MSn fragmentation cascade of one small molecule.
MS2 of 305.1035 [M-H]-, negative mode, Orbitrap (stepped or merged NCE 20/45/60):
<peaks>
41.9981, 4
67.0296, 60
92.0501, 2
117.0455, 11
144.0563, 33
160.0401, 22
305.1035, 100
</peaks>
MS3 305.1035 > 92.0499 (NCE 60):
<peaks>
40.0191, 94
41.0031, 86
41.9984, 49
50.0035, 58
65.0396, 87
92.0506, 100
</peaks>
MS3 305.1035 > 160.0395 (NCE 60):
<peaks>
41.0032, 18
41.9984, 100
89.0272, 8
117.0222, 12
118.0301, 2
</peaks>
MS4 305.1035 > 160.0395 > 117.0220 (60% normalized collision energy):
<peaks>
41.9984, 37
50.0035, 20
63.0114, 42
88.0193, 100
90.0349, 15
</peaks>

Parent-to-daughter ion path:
C17H13N4O2- -(C11H7N3O2)-> C6H6N-
C17H13N4O2- -(C8H7N3)-> C9H6NO2- -(C2H3O)-> C7H3NO-
{"formula": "C17H14N4O2", "smiles": "N(C(=O)c1ccc(-n2cccn2)nc1)c1cccc(C(C)=O)c1"}
